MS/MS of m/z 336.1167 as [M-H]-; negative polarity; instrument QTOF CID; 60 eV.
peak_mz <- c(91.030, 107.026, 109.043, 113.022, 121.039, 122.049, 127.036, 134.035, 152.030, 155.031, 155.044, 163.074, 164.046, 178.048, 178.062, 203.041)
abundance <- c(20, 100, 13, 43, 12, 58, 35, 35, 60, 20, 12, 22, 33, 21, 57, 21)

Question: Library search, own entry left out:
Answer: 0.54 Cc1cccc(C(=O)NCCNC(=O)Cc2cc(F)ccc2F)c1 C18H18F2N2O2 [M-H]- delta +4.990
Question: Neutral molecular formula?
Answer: C16H17F2N3O3
Question: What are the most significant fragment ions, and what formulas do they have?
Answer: 178.062 C8H8N3O2-; 152.030 C8H4F2N-; 122.049 C6H6N2O-
Question: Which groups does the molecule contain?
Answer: methoxy; benzene ring; morpholine; pyrimidine; aryl fluoride
Question: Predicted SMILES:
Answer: COCc1nc(O)cc(N2CCOC(c3ccc(F)c(F)c3)C2)n1
